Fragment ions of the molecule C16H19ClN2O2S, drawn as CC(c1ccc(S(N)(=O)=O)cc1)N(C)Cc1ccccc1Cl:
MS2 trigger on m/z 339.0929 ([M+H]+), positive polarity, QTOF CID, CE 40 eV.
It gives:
peaks = [
    (77.0387,7),
    (79.9802,5),
    (93.0701,7),
    (103.0545,22),
    (104.0621,14),
    (105.0697,12),
    (120.0814,80),
    (121.0652,36),
    (125.0158,100),
    (156.0582,6),
    (184.0432,36)
]
